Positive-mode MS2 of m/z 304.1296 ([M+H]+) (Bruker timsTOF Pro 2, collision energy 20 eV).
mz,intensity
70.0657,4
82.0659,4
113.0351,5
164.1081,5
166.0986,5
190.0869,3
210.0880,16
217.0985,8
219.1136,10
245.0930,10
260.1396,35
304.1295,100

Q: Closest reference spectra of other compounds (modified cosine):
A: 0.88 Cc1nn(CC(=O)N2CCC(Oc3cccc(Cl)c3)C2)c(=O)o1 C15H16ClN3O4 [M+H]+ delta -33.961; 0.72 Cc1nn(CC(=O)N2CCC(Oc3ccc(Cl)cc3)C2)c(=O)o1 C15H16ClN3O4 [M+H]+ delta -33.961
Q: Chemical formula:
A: C15H17N3O4
Q: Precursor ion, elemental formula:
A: C15H18N3O4+
Q: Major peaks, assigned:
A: 260.1396 C14H18N3O2+, 210.0880 C9H12N3O3+, 166.0986 C8H12N3O+, 164.1081 C10H14NO+, 113.0351 C4H5N2O2+
Q: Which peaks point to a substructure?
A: 70.0657 = pyrrolinium (proline/pyrrolidine immonium)
Q: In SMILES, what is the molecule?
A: Cc1nn(CC(=O)N2CCC(Oc3ccccc3)C2)c(=O)o1
Q: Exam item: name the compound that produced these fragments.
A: 5-methyl-3-{2-oxo-2-[(3R)-3-phenoxypyrrolidin-1-yl]ethyl}-2,3-dihydro-1,3,4-oxadiazol-2-one
